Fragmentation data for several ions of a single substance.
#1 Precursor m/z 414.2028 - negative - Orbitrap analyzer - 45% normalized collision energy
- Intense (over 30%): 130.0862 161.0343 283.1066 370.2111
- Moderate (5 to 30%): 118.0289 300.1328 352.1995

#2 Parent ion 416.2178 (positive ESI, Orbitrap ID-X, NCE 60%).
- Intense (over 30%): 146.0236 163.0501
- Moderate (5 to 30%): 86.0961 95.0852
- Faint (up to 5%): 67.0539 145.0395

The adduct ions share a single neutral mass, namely 415.2101 from 414.2028 as [M-H]-; 415.2105 from 416.2178 as [M+H]+.
Formula: C22H29N3O5
Fragments: from the [M+H]+ precursor, 163.0501 C8H7N2O2+, 146.0236 C8H4NO2+, 95.0852 C7H11+, 86.0961 C5H12N+
Smiles: CC(C)CC(NC(=O)C1CCC(Cn2c(=O)[nH]c3ccccc3c2=O)CC1)C(=O)O
